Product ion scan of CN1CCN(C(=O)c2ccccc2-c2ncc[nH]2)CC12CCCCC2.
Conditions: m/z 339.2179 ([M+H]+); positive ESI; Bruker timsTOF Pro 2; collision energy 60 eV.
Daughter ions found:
Mz = np.array([95.0860, 102.0344, 116.0501, 130.0290, 142.0533, 143.0610, 170.0721, 171.0560])
h = np.array([62, 58, 142, 28, 45, 263, 51, 999])
ann = ["C7H11+", "C7H4N+", "C8H6N+", "C8H4NO+", "C9H6N2+", "C9H7N2+", "C10H8N3+", "C10H7N2O+"]
